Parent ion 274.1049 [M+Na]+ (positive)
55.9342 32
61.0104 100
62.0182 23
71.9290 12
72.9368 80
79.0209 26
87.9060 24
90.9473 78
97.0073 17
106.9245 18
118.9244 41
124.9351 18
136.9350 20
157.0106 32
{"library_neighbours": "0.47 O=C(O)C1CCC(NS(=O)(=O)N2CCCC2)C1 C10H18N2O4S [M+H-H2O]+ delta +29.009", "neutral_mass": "251.1158", "candidate_formulas": "C13H17NO4 (-0.3 ppm), C11H19F2NOS (+0.5 ppm), C8H18ClN5O2 (+3.1 ppm), C7H18N5O3P (+3.8 ppm), C10H18FNO5 (-4.9 ppm)", "formula": "C13H17NO4", "smiles": "COc1ccccc1OCC(=O)N1CC(C)(O)C1", "instrument": "Orbitrap ID-X", "collision_energy": "NCE 60%"}
